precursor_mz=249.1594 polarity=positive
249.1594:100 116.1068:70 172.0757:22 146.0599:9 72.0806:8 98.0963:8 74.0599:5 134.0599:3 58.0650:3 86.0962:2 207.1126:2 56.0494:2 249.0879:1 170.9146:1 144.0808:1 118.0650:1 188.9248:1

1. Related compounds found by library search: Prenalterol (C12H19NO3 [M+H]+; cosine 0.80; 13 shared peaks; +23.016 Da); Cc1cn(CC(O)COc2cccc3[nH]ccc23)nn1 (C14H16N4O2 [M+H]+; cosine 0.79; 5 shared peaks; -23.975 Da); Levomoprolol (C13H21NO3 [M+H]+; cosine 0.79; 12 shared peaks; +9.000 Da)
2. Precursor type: [M+H]+
3. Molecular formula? C14H20N2O2
4. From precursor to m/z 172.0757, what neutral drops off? C3H11NO
5. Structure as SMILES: CC(C)NCC(O)COc1cccc2[nH]ccc12
6. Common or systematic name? pindolol
7. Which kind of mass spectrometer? Orbitrap ID-X
8. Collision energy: 20% (normalized)
